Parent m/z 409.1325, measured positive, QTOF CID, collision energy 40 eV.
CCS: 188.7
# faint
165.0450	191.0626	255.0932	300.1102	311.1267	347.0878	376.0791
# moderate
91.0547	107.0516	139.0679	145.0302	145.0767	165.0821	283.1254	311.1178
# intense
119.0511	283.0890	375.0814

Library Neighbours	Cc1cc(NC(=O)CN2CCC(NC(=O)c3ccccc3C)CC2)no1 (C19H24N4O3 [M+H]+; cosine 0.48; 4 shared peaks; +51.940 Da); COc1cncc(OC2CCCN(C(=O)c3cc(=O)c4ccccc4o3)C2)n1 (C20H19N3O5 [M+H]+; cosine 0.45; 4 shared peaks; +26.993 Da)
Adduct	[M+NH4]+
Neutral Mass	391.1002
Formula	C18H18FN3O4S
Fragments	375.0814 C18H16FN2O4S+; 283.0890 C16H15N2OS+; 165.0821 C9H10FN2+
Diagnostic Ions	91.0547 = benzyl/tropylium
Name	4-({[5-(1,1-dioxo-1lambda6,2-thiazolidin-2-yl)-2-fluorophenyl]carbamoyl}methyl)benzamide
Smiles	NC(=O)c1ccc(CC(=O)Nc2cc(N3CCCS3(=O)=O)ccc2F)cc1
